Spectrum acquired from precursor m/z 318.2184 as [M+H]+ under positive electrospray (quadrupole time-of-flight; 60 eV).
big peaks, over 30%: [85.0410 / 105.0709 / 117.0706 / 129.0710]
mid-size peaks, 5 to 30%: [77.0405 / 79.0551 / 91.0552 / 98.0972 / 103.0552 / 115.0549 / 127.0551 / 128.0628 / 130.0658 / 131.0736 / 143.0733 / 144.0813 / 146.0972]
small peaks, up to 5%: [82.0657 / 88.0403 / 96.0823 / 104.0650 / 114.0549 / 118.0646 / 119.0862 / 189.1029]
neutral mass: 317.2103
precursor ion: C18H28N3O2+
fragments: 117.0706 C9H9+, 105.0709 C8H9+, 85.0410 C3H5N2O+
diagnostic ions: 91.0552 = benzyl/tropylium
formula: C18H27N3O2
rdbe: 7
groups: methoxy; secondary amine; urea; benzene ring; piperidine
smiles: COC1(C)CCN(C(=O)NCC2Cc3ccccc3CN2)CC1
